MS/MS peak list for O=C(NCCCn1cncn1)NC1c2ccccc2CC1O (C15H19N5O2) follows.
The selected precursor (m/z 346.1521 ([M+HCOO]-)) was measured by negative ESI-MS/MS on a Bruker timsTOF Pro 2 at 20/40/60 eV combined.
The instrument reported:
* 130.0662, 94
* 148.0757, 17
* 282.1366, 100
* 300.1483, 47
CCS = 181.6
